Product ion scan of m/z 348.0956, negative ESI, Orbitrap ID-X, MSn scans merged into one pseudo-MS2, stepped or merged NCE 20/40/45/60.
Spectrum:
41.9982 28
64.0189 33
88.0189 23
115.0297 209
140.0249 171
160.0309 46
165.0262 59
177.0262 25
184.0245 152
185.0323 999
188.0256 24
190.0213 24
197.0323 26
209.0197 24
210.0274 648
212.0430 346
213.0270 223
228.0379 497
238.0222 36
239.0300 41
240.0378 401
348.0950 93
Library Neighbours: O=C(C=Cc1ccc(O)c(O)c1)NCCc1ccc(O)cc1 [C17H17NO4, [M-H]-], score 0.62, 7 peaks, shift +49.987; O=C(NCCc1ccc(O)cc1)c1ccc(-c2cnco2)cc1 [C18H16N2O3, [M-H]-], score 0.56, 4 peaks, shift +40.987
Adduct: [M-H]-
Candidate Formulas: C14H15N5O6 (+1.8 ppm), C17H14F3N3O2 (-2.7 ppm), C14H23NO5S2 (+3.2 ppm), C23H12FN3 (+3.9 ppm), C13H26Cl2FNO2S (-4.7 ppm); 44 CHNOPSFCl formulas within 5 ppm
Formula: C17H14F3N3O2
Precursor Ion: C17H13F3N3O2-
Fragments: 212.0430 C9H5F3N3-, 210.0274 C9H3F3N3-, 185.0323 C8H4F3N2-, 184.0245 C8H3F3N2-, 165.0262 C8H3F2N2-, 140.0249 C8H2N3-, 115.0297 C7H3N2-
Diagnostic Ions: 41.9982 = cyanate
Smiles: O=C(NCCc1ccc(O)cc1)c1ccc2nc(C(F)(F)F)[nH]c2c1
